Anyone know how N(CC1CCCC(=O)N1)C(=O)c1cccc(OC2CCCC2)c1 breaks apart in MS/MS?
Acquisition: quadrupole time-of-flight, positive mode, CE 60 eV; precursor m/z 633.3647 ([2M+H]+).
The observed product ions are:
93.0330:2 112.0758:5 121.0289:36 137.0154:5 189.0918:100 231.1133:21 249.1243:3 299.1757:60 317.1850:3
CCS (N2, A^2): 249.3
